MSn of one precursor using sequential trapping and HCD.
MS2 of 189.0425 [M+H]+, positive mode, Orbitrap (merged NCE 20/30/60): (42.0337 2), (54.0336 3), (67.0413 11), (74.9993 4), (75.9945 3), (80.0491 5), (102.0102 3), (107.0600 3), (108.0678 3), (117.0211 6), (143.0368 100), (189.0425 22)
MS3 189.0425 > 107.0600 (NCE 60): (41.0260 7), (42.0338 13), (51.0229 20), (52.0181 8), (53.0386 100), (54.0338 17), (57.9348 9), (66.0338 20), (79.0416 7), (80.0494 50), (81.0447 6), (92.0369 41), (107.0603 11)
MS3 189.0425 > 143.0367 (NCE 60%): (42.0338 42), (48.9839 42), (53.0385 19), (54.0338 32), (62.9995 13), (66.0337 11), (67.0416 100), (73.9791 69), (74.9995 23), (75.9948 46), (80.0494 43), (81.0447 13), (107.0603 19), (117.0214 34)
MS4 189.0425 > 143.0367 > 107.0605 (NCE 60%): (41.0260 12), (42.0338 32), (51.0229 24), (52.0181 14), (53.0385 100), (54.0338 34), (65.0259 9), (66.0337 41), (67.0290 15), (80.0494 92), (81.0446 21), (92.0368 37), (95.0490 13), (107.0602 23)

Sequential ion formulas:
C7H10ClN2O2+ -(CH3ClO2)-> C6H7N2+
C7H10ClN2O2+ -(CH2O2)-> C6H8ClN2+ -(ClH)-> C6H7N2+
Formula: C7H9ClN2O2
Smiles: Cc1nn(C(C)C(=O)O)cc1Cl
